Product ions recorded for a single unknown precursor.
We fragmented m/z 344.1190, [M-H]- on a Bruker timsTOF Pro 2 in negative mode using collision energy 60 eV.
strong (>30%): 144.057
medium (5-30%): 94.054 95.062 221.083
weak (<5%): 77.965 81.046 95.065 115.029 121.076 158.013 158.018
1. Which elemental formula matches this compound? C16H19N5O2S
2. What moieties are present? aniline nitrogen, sulfonamide, pyridine, pyrazole
3. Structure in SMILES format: CC(C)n1nc(C)c(S(=O)(=O)Nc2ccnc3cccnc23)c1C
